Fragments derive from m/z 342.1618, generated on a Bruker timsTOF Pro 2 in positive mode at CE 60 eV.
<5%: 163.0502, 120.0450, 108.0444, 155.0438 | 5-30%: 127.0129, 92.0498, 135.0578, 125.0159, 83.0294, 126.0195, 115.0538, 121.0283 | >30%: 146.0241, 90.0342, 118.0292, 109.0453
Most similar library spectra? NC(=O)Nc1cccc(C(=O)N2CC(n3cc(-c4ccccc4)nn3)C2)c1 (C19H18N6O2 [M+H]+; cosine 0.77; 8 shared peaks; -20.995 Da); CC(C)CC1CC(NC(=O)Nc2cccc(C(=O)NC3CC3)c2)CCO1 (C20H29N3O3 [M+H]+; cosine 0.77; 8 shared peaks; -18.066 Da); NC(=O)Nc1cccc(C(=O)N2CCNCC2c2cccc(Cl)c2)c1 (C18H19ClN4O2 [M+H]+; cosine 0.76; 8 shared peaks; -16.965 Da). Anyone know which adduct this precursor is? [M+H]+. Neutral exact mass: 341.1540. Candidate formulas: C19H20FN3O2 (+1.7 ppm), C11H27N5O3S2 (-3.0 ppm), C16H24ClF4N (+3.5 ppm), C9H21F2N9OS (-3.7 ppm), C18H25ClFNO2 (-3.7 ppm); 44 CHNOPSFCl formulas within 10 ppm. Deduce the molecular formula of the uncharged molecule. C19H20FN3O2. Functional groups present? amide; urea; benzene ring; pyrrolidine; aryl fluoride. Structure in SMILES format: c1ccc(C(=O)N2CCCC2Cc2ccc(F)cc2)cc1NC(N)=O.
